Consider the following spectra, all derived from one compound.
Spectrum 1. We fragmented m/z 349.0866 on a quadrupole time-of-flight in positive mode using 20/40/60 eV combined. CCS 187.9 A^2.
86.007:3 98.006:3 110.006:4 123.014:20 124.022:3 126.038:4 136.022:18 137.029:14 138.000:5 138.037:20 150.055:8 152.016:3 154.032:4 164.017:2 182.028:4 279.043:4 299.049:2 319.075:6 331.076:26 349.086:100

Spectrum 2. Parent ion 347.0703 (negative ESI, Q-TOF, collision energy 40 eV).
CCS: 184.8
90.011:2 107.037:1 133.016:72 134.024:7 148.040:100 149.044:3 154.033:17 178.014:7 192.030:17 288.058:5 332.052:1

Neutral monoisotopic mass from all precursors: 348.0793 from 349.0866 as [M+H]+, 348.0776 from 347.0703 as [M-H]-.
- Determine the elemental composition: C16H16N2O5S
- Product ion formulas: from the [M+H]+ precursor, 331.076 C16H15N2O4S+; 138.037 C7H8NS+; 137.029 C7H7NS+; 136.022 C7H6NS+; 123.014 C6H5NS+
- Predicted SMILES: COc1cc(C(=O)O)ccc1NC(=O)c1cnc(C2CCCO2)s1
